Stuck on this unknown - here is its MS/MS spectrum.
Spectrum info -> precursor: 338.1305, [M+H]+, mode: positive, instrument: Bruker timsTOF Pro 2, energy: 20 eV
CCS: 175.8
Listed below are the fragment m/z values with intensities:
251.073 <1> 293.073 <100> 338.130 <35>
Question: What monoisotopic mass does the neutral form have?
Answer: 337.1227
Question: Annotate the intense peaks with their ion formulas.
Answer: 293.073 C17H10FN2O2+
Question: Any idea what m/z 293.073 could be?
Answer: C17H10FN2O2+
Question: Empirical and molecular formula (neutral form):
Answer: C19H16FN3O2
Question: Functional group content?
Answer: amide; benzene ring; pyridine; aryl fluoride
Question: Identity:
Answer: N-[3-(dimethylcarbamoyl)phenyl]-6-fluoroquinoline-3-carboxamide
Question: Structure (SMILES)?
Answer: CN(C)C(=O)c1cccc(NC(=O)c2cnc3ccc(F)cc3c2)c1
